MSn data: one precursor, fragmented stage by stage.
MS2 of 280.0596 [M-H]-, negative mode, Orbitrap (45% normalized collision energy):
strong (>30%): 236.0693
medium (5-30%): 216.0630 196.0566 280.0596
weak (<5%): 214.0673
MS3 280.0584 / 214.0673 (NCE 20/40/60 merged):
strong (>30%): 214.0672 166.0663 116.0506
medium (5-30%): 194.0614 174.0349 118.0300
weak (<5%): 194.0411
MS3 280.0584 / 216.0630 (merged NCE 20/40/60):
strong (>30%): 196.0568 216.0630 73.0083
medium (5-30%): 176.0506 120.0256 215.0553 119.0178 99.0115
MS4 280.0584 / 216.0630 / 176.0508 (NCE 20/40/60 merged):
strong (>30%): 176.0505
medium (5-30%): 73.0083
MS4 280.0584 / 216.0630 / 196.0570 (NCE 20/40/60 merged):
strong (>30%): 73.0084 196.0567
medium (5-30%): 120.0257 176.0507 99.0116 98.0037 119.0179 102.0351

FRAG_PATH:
C14H9F3NO2-, minus CF2O gives C13H9FNO-
C14H9F3NO2-, minus CHFO2 gives C13H8F2N-, minus F2H2 gives C13H6N-
C14H9F3NO2-, minus CHFO2 gives C13H8F2N-, minus FH gives C13H7FN-
FORMULA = C14H10F3NO2
SMILES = O=C(O)c1ccc(Nc2ccc(C(F)(F)F)cc2)cc1
